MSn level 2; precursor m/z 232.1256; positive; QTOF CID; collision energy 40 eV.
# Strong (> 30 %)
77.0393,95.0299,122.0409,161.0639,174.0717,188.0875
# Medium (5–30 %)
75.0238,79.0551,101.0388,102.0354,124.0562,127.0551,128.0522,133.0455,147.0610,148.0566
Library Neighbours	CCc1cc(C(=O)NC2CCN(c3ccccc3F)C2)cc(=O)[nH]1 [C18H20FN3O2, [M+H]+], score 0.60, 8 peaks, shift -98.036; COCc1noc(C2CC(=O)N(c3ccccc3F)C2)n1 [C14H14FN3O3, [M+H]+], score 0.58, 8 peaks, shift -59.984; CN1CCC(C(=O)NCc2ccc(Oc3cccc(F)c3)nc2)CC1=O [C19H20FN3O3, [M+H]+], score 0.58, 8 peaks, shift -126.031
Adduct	[M+H-H2O]+
Formula	C13H16FN3O
Fragments	95.0299 C6H4F+; 79.0551 C6H7+; 77.0393 C6H5+; 75.0238 C6H3+
Diagnostic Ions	77.0393 = phenyl
Rdbe	7
Smiles	CCC(C)(O)Cc1cn(-c2ccccc2F)nn1
